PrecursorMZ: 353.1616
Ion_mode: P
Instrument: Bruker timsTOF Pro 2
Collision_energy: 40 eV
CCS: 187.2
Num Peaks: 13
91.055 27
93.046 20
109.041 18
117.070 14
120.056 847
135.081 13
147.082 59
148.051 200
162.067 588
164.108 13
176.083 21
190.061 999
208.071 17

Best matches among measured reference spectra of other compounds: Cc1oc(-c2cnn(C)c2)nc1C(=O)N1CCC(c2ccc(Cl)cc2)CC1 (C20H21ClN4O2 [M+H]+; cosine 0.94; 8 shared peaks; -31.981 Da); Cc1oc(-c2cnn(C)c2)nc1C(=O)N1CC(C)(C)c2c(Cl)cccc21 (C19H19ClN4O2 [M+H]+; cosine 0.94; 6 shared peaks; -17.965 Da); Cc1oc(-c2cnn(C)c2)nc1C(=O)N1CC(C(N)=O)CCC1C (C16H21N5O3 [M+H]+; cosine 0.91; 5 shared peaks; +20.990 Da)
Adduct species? [M+H]+
Q: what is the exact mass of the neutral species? 352.1535
Formula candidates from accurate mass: C19H20N4O3 (+2.2 ppm), C17H25N2O4P (-2.5 ppm), C10H25N8O2PS (-4.4 ppm), C13H21N8O2P (+5.2 ppm), C17H30Cl2O3 (-8.2 ppm); 57 CHNOPSFCl formulas within 10 ppm
Neutral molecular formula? C19H20N4O3
Product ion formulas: 190.061 C9H8N3O2+; 162.067 C8H8N3O+; 120.056 C6H6N3+
m/z 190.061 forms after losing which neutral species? C10H13NO
Enter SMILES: COc1cccc2c1CN(C(=O)c1nc(-c3cnn(C)c3)oc1C)CC2
